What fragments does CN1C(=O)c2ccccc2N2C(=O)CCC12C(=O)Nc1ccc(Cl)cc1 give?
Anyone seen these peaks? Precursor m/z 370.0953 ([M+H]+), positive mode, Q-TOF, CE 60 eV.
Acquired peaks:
(215.082 66)[C12H11N2O2+] (187.087 84)[C11H11N2O+] (186.056 14)[C11H8NO2+] (158.061 38)[C10H8NO+] (132.045 100)[C8H6NO+]
(130.066 52)[C9H8N+] (126.011 12)[C6H5ClN+] (68.050 9)[C4H6N+]
CCS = 186.1
